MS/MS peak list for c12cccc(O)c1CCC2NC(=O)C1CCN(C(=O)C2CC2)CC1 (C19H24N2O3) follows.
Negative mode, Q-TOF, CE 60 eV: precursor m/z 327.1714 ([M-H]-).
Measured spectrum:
mzs = [103.0553,130.0428,131.0507,132.0594]
intensities = [29,86,100,2]
Collision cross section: 194.8
